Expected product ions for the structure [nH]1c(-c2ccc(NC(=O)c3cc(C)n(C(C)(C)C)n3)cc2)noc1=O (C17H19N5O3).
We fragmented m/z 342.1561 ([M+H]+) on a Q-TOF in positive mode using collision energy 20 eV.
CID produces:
intense (30-100%): m/z 109.0405; 286.0943
moderate (5-30%): m/z 165.1028
faint (0-5%): m/z 160.0512
CCS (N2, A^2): 195.2
